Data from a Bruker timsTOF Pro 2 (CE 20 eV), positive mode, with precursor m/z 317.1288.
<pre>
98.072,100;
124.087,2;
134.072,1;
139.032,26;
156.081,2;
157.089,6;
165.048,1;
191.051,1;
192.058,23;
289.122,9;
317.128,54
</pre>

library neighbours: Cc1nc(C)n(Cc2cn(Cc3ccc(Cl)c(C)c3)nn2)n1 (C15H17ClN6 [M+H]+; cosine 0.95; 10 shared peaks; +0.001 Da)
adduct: [M+H]+
neutral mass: 316.1203
formula: C15H17ClN6
precursor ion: C15H18ClN6+
fragments: 139.032 C8H8Cl+, 98.072 C4H8N3+
smiles: Cc1nc(C)n(Cc2cn(Cc3ccc(Cl)cc3C)nn2)n1
